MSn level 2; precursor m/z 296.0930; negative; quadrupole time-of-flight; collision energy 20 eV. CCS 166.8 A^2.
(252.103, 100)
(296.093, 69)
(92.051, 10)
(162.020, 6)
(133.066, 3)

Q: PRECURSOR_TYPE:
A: [M-H]-
Q: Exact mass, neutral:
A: 297.1001
Q: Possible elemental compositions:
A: C17H15NO4 (+0.6 ppm), C12H24ClNOS2 (+5.0 ppm), C15H20FNS2 (-6.2 ppm); 37 CHNOPSFCl formulas within 10 ppm
Q: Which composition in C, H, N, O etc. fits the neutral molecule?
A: C17H15NO4
Q: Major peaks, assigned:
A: 252.103 C16H14NO2-, 162.020 C8H4NO3-, 92.051 C6H6N-
Q: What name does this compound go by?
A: 4-[2-(2,3-dihydro-1-benzofuran-5-yl)acetamido]benzoic acid
Q: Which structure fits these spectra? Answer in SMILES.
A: O=C(Cc1ccc2c(c1)CCO2)Nc1ccc(C(=O)O)cc1
